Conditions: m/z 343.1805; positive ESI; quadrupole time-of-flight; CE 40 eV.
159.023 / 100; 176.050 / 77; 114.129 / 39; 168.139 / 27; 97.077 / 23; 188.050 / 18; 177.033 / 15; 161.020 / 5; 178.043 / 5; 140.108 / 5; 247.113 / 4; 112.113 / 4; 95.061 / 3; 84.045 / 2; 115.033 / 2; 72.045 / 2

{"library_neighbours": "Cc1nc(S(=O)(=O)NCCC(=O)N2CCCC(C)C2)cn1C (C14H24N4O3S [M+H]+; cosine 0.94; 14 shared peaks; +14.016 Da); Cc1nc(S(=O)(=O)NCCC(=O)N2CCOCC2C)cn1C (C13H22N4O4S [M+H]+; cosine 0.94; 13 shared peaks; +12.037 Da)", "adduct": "[M+H]+", "formula": "C15H26N4O3S", "fragments": "247.113 C10H19N2O3S+; 168.139 C10H18NO+; 140.108 C8H14NO+; 114.129 C7H16N+; 97.077 C5H9N2+", "rdbe": "5", "smiles": "C(=O)(CCNS(=O)(=O)c1cn(C)c(C)n1)N1CCCCC1CC", "name": "N-[3-(2-ethylpiperidin-1-yl)-3-oxopropyl]-1,2-dimethyl-1H-imidazole-4-sulfonamide"}
